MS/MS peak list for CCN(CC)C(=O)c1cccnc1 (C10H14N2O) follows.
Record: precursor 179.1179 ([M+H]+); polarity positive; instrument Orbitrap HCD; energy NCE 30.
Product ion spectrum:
- small [<5%]: 80.049
- medium [5-30%]: 72.080 / 179.118
- large [>30%]: 108.044
